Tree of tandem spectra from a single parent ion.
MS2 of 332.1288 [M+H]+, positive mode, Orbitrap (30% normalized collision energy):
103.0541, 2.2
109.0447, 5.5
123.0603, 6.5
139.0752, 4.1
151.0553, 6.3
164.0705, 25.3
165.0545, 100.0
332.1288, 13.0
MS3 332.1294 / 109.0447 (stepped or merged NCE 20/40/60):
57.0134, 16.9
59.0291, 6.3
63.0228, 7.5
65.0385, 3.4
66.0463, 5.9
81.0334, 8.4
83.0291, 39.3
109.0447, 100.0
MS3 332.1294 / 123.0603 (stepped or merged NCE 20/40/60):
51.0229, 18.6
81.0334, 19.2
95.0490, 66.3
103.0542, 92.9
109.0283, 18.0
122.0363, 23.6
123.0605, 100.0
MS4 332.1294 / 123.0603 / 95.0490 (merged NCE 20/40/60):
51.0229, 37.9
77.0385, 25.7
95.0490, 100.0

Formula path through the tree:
C18H19FNO4+, minus C11H13NO4 gives C7H6F+
C18H19FNO4+, minus C10H11NO4 gives C8H8F+
{"formula": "C18H18FNO4", "smiles": "COc1ccc(C(=O)NC2(c3ccccc3F)COC2)cc1OC"}
